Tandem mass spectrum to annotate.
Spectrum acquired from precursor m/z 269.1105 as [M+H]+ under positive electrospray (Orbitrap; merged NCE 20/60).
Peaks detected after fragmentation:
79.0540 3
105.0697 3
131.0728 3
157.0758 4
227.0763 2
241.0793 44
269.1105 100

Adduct [M+H]+ -> M = 269.1105 - 1.0073 = 268.1032 Da
There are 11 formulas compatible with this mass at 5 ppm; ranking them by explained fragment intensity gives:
C16H16N2S -0.7 ppm, 100%
C6H14F2N8S +0.8 ppm, 100%
C8H12N8O3 0.0 ppm, 89%
Fragment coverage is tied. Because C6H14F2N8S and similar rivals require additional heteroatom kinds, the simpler C16H16N2S is chosen (-0.7 ppm; RDBE 10).
Main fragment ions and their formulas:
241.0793 C14H13N2S+, loss of ethylene (C2H4)
79.0540 C6H7+, loss of C10H10N2S
Annotated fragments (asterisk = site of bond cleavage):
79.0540 *c1ccc(*)cc1
Our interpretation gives Pifithrin-Beta (C16H16N2S): Cc1ccc(-c2cn3c4c(sc3n2)CCCC4)cc1
